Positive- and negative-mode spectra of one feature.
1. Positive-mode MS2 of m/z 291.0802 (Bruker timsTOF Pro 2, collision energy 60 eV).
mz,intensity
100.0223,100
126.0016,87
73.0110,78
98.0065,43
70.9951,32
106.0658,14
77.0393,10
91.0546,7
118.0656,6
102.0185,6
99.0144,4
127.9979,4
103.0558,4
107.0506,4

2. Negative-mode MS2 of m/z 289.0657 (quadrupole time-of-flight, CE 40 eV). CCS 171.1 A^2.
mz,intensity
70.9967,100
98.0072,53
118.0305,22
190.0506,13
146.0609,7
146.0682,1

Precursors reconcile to 290.0729 from 291.0802 as [M+H]+, 290.0730 from 289.0657 as [M-H]-.
1. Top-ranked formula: C14H14N2O3S
2. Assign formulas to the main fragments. from the [M-H]- precursor, 190.0506 C10H8NO3-; 146.0609 C9H8NO-; 118.0305 C7H4NO-; 98.0072 C4H4NS-
3. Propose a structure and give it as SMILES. c1(C(=O)Nc2ccc(CCC(=O)O)cc2)scnc1C
